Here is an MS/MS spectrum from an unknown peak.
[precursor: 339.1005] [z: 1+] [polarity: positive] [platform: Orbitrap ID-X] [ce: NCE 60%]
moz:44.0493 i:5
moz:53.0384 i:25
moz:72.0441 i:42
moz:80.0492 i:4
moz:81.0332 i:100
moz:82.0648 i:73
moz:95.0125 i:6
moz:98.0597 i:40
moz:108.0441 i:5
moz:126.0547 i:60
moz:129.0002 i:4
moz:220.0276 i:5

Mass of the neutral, [M+H]+ basis: 339.1005 - 1.0073 = 338.0932 Da
Accurate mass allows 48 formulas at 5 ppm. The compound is C15H18N2O5S (-1.2 ppm, 8 rings plus double bonds).
Peak-by-peak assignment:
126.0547 C6H8NO2+, loss of C9H11NO3S
98.0597 C5H8NO+, loss of C10H11NO4S
95.0125 C5H3O2+, loss of C10H16N2O3S
82.0648 C5H8N+, loss of C10H11NO5S
81.0332 C5H5O+, loss of C10H14N2O4S
72.0441 C3H6NO+, loss of C12H13NO4S
53.0384 C4H5+, loss of C11H14N2O5S
Portions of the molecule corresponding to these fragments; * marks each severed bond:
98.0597 *N(*)Cc1ccco1
95.0125 *C(=O)c1ccc(*)o1
81.0332 *Cc1ccco1
72.0441 *C(=O)N(C)C
Compound: CN(C)C(=O)c1ccc(S(=O)(=O)N(Cc2ccco2)C2CC2)o1; Formula: C15H18N2O5S
